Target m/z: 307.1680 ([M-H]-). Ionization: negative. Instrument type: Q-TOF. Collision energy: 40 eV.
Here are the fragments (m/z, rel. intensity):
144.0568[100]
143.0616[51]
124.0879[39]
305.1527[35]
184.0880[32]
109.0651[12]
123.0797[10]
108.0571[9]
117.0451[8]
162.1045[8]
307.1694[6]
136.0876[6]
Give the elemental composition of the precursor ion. C17H19N6-. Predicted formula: C17H20N6. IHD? 11. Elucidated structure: CC(C)c1nc2n(n1)CC(Nc1cnc3ccccc3n1)CC2. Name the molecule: N-[2-(propan-2-yl)-5H,6H,7H,8H-[1,2,4]triazolo[1,5-a]pyridin-6-yl]quinoxalin-2-amine.
